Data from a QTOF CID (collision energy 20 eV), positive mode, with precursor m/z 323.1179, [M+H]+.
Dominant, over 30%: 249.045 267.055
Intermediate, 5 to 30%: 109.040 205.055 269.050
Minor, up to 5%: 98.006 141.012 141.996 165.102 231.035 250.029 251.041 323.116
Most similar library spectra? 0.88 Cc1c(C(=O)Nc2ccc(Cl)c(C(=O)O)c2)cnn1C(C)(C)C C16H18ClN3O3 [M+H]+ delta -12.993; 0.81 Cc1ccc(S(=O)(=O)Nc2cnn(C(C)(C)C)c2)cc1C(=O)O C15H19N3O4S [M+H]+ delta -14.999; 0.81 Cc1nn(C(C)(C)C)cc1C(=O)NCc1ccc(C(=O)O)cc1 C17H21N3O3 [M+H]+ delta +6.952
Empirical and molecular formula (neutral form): C14H18N4O3S
Top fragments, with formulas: 267.055 C10H11N4O3S+, 249.045 C10H9N4O2S+, 231.035 C10H7N4OS+, 205.055 C9H9N4S+, 109.040 C5H5N2O+
What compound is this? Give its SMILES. Cc1cc(C(=O)NCc2nc(C(=O)O)cs2)nn1C(C)(C)C
